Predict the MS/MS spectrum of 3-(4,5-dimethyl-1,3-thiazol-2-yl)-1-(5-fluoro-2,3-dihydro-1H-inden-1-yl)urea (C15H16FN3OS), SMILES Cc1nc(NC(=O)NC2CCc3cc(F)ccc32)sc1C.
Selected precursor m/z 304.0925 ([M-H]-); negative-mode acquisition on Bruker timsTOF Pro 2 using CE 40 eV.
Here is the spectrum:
abundant [above 30% of base peak] at m/z 127.0335 [C5H7N2S-], 112.0100 [C4H4N2S-].
less abundant [5-30%] at m/z 133.0449.
CCS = 200.1
